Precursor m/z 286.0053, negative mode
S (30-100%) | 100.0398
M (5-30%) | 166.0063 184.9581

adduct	[M-H]-
formula	C12H11Cl2NO3
precursor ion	C12H10Cl2NO3-
fragments	184.9581 C8H3Cl2O-, 166.0063 C8H5ClNO-, 100.0398 C4H6NO2-
smiles	O=C(Cc1c(Cl)cccc1Cl)NC1(C(=O)O)CC1
instrument	Bruker timsTOF Pro 2
collision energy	40 eV
ccs	165.3
